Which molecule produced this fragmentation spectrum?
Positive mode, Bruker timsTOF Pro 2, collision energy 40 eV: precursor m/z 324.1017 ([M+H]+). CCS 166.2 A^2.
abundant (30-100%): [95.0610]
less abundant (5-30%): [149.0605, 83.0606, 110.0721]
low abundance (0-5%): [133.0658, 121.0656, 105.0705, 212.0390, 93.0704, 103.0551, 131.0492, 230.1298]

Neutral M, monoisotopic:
323.0940
Q: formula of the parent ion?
C14H18N3O4S+
Peak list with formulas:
149.0605 C9H9O2+, 95.0610 C5H7N2+, 83.0606 C4H7N2+
Label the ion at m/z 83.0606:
C4H7N2+
Anyone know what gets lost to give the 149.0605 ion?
C5H9N3O2S
Empirical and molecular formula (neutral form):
C14H17N3O4S
Unsaturation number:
8
Identify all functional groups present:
carboxylic acid; sulfonamide; benzene ring; pyrazole
Enter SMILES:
Cc1cc(C(=O)O)cc(S(=O)(=O)NCc2cnn(C)c2)c1C
Compound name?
3,4-dimethyl-5-{[(1-methyl-1H-pyrazol-4-yl)methyl]sulfamoyl}benzoic acid
